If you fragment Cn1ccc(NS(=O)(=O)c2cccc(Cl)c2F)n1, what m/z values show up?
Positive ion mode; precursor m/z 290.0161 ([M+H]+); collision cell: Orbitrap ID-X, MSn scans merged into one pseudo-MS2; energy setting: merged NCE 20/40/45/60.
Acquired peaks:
# Strong (>30%)
96.056 [C4H6N3+] 97.063 [C4H7N3+] 290.017 [C10H10ClFN3O2S+]
# Medium (5-30%)
42.034 52.018 [C3H2N+] 54.034 69.045 [C3H5N2+] 211.981 224.038
# Weak (<5%)
43.029 53.026 67.029 [C3H3N2+] 68.049 79.029 [C4H3N2+] 167.991
